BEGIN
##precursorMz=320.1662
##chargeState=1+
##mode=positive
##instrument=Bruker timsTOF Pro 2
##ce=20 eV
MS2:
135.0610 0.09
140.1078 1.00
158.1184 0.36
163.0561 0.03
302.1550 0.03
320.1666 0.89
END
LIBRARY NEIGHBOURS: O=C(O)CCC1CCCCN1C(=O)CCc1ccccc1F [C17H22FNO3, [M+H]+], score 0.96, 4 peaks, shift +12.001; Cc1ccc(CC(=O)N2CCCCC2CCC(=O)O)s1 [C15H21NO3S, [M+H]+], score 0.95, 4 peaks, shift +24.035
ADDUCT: [M+H]+
NEUTRAL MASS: 319.1584
FORMULA: C18H22FNO3
PRECURSOR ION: C18H23FNO3+
FRAGMENTS: 158.1184 C8H16NO2+; 140.1078 C8H14NO+; 135.0610 C9H8F+
SMILES: C(=O)(O)CCC1CCCCN1C(=O)CC=Cc1ccc(F)cc1
NAME: 3-{1-[4-(4-fluorophenyl)but-3-enoyl]piperidin-2-yl}propanoic acid
